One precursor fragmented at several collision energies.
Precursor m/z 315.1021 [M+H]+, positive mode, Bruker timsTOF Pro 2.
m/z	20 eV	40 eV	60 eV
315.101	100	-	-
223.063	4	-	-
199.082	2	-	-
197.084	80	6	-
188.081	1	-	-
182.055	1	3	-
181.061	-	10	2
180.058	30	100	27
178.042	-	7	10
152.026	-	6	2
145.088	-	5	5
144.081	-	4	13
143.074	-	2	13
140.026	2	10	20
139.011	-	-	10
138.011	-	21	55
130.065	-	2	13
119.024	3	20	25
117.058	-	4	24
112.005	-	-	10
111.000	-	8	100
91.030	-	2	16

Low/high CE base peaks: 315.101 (C16H16ClN4O+) / 111.000 (C6H4Cl+).
{"fragments": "197.084 C10H14ClN2+, 180.058 C10H11ClN+, 144.081 C10H10N+, 143.074 C10H9N+, 140.026 C7H7ClN+, 138.011 C7H5ClN+, 130.065 C9H8N+, 119.024 C6H3N2O+", "formula": "C16H15ClN4O", "smiles": "N#Cc1c[nH]c(C(=O)NC2CCN(c3cccc(Cl)c3)C2)c1"}
